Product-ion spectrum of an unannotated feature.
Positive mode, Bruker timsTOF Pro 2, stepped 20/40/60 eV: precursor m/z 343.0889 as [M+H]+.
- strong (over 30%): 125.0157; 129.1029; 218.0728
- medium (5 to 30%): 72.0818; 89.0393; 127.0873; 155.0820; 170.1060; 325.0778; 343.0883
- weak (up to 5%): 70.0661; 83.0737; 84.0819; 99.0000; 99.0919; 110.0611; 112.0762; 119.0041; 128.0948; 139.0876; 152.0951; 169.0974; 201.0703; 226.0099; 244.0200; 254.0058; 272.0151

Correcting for [M+H]+, the parent compound comes out at 343.0889 - 1.0073 = 342.0816 Da.
Candidates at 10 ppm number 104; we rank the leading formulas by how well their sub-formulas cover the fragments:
C12H13F2N6O2P +3.1 ppm, 99%
C15H19ClN2O3S +3.3 ppm, 99%
C14H19N2O4PS +3.8 ppm, 99%
Coverage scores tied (C15H19ClN2O3S, C12H13F2N6O2P); formula set to C15H19ClN2O3S (+3.3 ppm, RDBE 7).
Interpreting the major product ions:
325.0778 C15H18ClN2O2S+, loss of water (H2O)
129.1029 C6H13N2O+, loss of C9H7ClO2S
127.0873 C6H11N2O+, loss of C9H9ClO2S
125.0157 C7H6Cl+, loss of C8H14N2O3S; chlorobenzyl
72.0818 C4H10N+, loss of C11H10ClNO3S
Fragment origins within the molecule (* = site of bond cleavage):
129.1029 *NCC(=O)N1CCCC1
127.0873 *NCC(=O)N1CCCC1
125.0157 *Cc1ccccc1Cl
72.0818 *N1CCCC1
The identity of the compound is C(=O)(CNC(=O)CS(=O)Cc1ccccc1Cl)N1CCCC1, formula C15H19ClN2O3S.
